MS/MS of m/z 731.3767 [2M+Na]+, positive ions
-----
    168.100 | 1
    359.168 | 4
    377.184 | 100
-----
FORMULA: C21H26N2O3
PRECURSOR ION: C42H52N4NaO6+
FRAGMENTS: 377.184 C21H26N2NaO3+
RDBE: 10
GROUPS: amide; benzene ring; pyridine; piperidine
NAME: 3-{4-[(oxan-2-yl)methoxy]piperidine-1-carbonyl}quinoline
SMILES: O=C(c1cnc2ccccc2c1)N1CCC(OCC2CCCCO2)CC1
INSTRUMENT: Bruker timsTOF Pro 2
COLLISION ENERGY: 40 eV
CCS: 274.4
